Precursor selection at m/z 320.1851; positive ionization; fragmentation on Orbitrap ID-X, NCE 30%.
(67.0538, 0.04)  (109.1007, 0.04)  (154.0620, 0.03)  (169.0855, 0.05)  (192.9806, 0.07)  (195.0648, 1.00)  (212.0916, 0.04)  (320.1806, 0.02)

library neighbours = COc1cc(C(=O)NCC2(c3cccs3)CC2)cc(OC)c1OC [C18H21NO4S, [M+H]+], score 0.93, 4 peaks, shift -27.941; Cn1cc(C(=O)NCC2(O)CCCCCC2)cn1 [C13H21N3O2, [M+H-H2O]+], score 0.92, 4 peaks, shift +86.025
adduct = [M+H]+
formula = C18H25NO4
groups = amide, methoxy, benzene ring
smiles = C1=C(CCNC(=O)c2cc(OC)c(OC)c(OC)c2)CCCC1
